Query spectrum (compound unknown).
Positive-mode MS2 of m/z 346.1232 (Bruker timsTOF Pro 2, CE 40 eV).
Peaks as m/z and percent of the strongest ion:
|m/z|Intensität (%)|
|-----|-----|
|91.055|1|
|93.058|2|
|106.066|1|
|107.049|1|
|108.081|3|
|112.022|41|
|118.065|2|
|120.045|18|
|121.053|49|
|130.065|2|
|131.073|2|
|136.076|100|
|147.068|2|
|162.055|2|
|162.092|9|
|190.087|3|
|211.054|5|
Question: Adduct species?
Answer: [M+H]+
Question: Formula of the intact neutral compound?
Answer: C17H19N3O3S
Question: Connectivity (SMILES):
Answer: COc1ccccc1N1CC(C(=O)NCc2nc(C)cs2)CC1=O
